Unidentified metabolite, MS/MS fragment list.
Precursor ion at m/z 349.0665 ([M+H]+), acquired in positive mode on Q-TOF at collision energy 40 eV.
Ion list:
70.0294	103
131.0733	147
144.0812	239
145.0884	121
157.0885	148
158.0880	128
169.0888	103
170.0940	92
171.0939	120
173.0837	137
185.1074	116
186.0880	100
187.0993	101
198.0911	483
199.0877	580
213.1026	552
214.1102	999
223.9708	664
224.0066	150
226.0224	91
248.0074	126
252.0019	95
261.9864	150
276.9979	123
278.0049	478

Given [M+H]+, one obtains M = 349.0665 - 1.0073 = 348.0592 Da.
The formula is C15H17BrN4O (+1.9 ppm, RDBE 9).
Key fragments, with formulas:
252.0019 C11H11BrNO+, loss of C4H7N3
224.0066 C10H11BrN+, loss of C5H7N3O
223.9708 C9H7BrNO+, loss of C6H11N3
157.0885 C11H11N+, loss of C4H7BrN3O
145.0884 C10H11N+, loss of C5H7BrN3O
144.0812 C10H10N+, loss of C5H8BrN3O
70.0294 C3H4NO+, loss of C12H14BrN3
Explained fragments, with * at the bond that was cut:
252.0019 *C(=O)N1CCCc2ccc(Br)c(C)c21
224.0066 *N1CCCc2ccc(Br)c(C)c21
145.0884 *c1ccc2c(c1C)N(*)CCC2
144.0812 *c1ccc2c(c1C)N(*)CCC2
Final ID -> CCn1nncc1C(=O)N1CCCc2ccc(Br)c(C)c21 | C15H17BrN4O
